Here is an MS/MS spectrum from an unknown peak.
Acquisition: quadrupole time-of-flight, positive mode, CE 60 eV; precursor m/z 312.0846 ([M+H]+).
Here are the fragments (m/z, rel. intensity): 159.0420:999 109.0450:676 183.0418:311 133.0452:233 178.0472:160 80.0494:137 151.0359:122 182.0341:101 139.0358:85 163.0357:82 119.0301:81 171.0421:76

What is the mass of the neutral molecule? 311.0769. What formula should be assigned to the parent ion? C15H13F3NO3+. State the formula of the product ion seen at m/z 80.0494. C5H6N+. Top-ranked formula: C15H12F3NO3. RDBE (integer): 9. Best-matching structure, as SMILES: FC(F)(F)c1ccc(C#CCNC(=O)C2CC2C(=O)O)cc1.
